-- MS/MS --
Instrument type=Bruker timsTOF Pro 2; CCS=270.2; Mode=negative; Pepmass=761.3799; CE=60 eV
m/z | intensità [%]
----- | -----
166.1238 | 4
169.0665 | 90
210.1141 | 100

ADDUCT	[2M-H]-
FORMULA	C23H27NO4
RDBE	11
SMILES	O=C(O)CCC1CCCN(C(=O)CCOc2ccccc2-c2ccccc2)C1
